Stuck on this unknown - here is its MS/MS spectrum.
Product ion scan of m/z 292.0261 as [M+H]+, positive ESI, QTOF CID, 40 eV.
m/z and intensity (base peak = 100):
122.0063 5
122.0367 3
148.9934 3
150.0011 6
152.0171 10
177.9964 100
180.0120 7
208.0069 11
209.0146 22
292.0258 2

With [M+H]+ as the ion type, we get M = 292.0261 - 1.0073 = 291.0188.
51 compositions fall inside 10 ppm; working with C11H8F3NO3S (+3.9 ppm; RDBE 7).
Subformula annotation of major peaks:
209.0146 C9H7NO3S+, loss of C2H2F3
208.0069 C9H6NO3S+, loss of C2H3F3
150.0011 C7H4NOS+, loss of C4H5F3O2
122.0063 C6H4NS+, loss of C5H5F3O3
Which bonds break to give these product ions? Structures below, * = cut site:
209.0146 *Sc1nc2ccc(C(=O)OC)cc2o1
208.0069 *Sc1nc2ccc(C(=O)OC)cc2o1
150.0011 *Sc1nc2ccc(*)cc2o1
It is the C11H8F3NO3S compound drawn as c1(C(=O)OC)ccc2nc(SCC(F)(F)F)oc2c1.
